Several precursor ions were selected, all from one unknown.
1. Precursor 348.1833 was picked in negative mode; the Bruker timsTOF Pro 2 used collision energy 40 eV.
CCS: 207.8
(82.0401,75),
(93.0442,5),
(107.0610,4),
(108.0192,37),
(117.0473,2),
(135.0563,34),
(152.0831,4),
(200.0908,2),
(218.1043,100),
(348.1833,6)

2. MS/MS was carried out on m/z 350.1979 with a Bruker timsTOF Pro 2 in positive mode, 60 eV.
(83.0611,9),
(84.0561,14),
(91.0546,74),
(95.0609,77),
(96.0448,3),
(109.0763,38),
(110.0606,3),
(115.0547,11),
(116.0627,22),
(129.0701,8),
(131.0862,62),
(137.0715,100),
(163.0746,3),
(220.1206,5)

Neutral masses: 349.1906 from 348.1833 as [M-H]-, 349.1906 from 350.1979 as [M+H]+.
FORMULA	C20H23N5O
FRAGMENTS	from the [M-H]- precursor, 218.1043 C10H12N5O-; 135.0563 C7H7N2O-; 108.0192 C4H2N3O-; 93.0442 C5H5N2-; 82.0401 C3H4N3-
NAME	3-(1-methyl-1H-imidazol-5-yl)-N-[1-(1,2,3,4-tetrahydronaphthalen-1-yl)-1H-pyrazol-5-yl]propanamide
SMILES	Cn1cncc1CCC(=O)Nc1ccnn1C1CCCc2ccccc21
